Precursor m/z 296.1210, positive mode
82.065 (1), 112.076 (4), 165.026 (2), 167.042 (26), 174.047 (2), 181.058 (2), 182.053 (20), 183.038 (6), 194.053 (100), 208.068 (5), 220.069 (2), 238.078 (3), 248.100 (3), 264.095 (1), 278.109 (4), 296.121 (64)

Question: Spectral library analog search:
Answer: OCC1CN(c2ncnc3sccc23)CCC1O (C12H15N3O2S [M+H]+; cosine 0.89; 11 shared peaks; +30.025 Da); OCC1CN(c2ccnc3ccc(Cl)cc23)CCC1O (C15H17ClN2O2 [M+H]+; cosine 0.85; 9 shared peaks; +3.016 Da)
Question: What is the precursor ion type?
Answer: [M+H]+
Question: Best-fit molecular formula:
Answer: C14H15F2N3O2
Question: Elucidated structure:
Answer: OCC1CN(c2ncnc3c(F)c(F)ccc23)CCC1O
Question: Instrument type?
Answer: Bruker timsTOF Pro 2
Question: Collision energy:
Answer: 40 eV
Question: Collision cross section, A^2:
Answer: 159.5
